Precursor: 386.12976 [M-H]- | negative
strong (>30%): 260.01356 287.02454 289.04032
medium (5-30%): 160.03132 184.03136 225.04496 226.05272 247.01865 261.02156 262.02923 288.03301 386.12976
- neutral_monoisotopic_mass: 387.1374
- Top-ranked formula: C18H19ClFN7
- formula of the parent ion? C18H18ClFN7-
- Exercise: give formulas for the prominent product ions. 289.04032 C12H7ClFN6-; 287.02454 C12H5ClFN6-
- What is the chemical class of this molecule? Benzene and substituted derivatives / Aniline and substituted anilines
- Anyone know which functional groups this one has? tertiary amine; aniline nitrogen; benzene ring; piperidine; pyrimidine; aryl fluoride; aryl chloride
- Structure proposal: CN1CCC(Nc2ncc3ncnc(Nc4ccc(F)c(Cl)c4)c3n2)CC1
- Name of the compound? Falnidamol
- Instrument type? Orbitrap ID-X
- Collision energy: 60% (normalized)
